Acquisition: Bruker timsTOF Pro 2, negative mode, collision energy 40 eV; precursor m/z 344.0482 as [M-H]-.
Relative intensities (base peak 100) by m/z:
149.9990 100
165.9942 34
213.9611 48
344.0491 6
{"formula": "C13H16ClN3O4S", "groups": "alcohol; sulfonamide; pyridine; aryl chloride", "smiles": "CN(C1(CO)CCOC1)S(=O)(=O)c1c[nH]c2ncc(Cl)cc12"}
